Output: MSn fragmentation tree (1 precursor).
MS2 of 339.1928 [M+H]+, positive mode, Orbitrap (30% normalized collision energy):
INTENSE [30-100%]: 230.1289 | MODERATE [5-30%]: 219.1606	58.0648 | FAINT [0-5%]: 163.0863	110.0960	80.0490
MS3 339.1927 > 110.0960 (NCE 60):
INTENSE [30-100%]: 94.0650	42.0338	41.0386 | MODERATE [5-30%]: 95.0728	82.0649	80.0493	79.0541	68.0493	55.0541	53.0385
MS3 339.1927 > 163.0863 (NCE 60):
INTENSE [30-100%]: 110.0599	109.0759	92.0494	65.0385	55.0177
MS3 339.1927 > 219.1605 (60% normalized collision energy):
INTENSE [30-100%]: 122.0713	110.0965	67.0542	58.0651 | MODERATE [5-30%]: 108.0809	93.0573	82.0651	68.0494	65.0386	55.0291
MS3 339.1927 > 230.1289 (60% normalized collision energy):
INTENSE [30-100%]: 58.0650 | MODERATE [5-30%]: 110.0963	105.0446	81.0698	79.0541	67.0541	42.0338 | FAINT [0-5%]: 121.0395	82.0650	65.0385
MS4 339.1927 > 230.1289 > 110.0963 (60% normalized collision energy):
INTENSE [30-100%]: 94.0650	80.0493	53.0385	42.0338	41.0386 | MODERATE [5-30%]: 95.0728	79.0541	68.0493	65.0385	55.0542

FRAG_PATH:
C18H23N6O+ -(C11H11N5O)-> C7H12N+
C18H23N6O+ -(C9H12N4)-> C9H11N2O+
C18H23N6O+ -(C6H4N2O)-> C12H19N4+
C18H23N6O+ -(C5H7N3)-> C13H16N3O+ -(C6H4N2O)-> C7H12N+
{"formula": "C18H22N6O", "smiles": "N#Cc1ccnc(OCC2CCCN(Cc3nnc4n3CCC4)C2)c1"}
